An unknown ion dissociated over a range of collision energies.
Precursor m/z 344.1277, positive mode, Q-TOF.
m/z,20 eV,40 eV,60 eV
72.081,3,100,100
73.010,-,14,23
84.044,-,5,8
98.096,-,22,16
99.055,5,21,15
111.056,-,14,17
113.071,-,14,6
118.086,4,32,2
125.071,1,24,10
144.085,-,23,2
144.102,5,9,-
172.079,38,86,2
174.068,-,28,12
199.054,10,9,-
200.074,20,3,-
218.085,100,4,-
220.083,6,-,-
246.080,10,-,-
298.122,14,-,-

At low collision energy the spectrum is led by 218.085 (C9H16NO3S+); at high energy, 72.081 (C4H10N+) takes over.
Q: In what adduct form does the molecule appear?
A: [M+H]+
Q: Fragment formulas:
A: 298.122 C13H20N3O3S+; 218.085 C9H16NO3S+; 200.074 C9H14NO2S+; 199.054 C8H11N2O2S+; 172.079 C8H14NOS+; 144.085 C7H14NS+; 125.071 C6H9N2O+; 118.086 C5H12NO2+
Q: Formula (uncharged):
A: C14H21N3O5S
Q: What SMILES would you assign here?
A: Cc1cc(NC(=O)C(C)SCC(=O)NC(C(=O)O)C(C)C)no1
